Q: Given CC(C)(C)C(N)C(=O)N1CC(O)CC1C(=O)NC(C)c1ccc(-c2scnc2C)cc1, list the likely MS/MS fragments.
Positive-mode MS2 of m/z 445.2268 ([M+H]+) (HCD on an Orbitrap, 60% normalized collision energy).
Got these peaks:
69.070	21	C5H9+
86.060	122	C4H8NO+
86.096	127	C5H12N+
141.070	56
142.078	89
175.058	121
187.045	20	C11H9NS+
202.069	999	C12H12NS+
